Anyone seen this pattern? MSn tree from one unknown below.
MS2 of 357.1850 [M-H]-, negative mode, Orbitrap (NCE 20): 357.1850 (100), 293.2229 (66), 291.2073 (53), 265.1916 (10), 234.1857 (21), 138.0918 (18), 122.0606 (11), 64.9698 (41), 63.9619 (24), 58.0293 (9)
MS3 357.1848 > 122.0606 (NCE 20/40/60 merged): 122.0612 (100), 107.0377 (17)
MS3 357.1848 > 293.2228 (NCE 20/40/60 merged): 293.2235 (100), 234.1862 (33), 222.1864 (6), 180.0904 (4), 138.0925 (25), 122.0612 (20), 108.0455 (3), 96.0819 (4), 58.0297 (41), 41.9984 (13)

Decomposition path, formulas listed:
C17H29N2O4S- -(C10H21NO3S)-> C7H8NO-
C17H29N2O4S- -(O2S)-> C17H29N2O2-
1. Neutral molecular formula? C17H30N2O4S
2. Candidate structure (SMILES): CC(=O)N1CC2(C1)C(C(=O)NC(C)(C)CC(C)(C)C)CCS2(=O)=O
